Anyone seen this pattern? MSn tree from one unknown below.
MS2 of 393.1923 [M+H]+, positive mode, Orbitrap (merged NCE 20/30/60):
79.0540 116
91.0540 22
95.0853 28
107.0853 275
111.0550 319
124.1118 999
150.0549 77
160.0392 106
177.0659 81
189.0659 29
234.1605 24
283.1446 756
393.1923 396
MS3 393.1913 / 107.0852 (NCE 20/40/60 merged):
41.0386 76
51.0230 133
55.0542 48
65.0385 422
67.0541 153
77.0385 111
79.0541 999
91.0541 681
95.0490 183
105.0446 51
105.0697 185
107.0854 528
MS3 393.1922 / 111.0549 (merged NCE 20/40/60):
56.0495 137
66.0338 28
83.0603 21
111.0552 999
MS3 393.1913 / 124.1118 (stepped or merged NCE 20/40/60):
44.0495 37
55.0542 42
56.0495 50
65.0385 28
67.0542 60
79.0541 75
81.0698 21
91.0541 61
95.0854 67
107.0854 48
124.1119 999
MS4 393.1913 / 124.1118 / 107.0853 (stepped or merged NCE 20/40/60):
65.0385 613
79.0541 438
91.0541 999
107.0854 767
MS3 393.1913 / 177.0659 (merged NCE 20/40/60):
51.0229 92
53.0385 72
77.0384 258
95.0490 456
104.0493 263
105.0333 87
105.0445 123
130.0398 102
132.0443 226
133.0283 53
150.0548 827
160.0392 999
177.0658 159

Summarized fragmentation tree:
C22H25N4O3+, minus C14H14N4O3 gives C8H11+
C22H25N4O3+, minus C17H18N2O2 gives C5H7N2O+
C22H25N4O3+, minus C14H11N3O3 gives C8H14N+, minus H3N gives C8H11+
C22H25N4O3+, minus C13H16N2O gives C9H9N2O2+
FORMULA: C22H24N4O3
SMILES: Cc1cnc(OCC23CCCC2CN(C(=O)Cc2noc4ccccc24)C3)nc1
